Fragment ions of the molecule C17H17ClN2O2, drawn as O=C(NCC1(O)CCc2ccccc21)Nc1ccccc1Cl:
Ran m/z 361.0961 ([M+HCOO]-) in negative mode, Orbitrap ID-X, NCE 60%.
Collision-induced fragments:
41.9980:87[CNO-] 44.9976:20 90.0342:8[C6H4N-] 126.0108:100
